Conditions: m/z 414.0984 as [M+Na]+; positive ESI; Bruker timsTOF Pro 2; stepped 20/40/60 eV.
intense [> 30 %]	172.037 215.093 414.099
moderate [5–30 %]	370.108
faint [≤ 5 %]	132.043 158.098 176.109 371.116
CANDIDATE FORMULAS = C19H21NO6S (+0.6 ppm), C17H19Cl2N7 (+3.3 ppm), C15H20F2N3O5P (-4.3 ppm), C10H24Cl2N7O3P (+9.3 ppm); 139 CHNOPSFCl formulas within 10 ppm
FORMULA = C19H21NO6S
FRAGMENTS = 370.108 C18H21NNaO4S+; 172.037 C8H7NNaO2+
RDBE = 10
GROUPS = carboxylic acid, aniline nitrogen, sulfonamide, benzene ring
SMILES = c1c(S(=O)(=O)N(CCCC)c2ccccc2C(=O)O)ccc2c1OCCO2
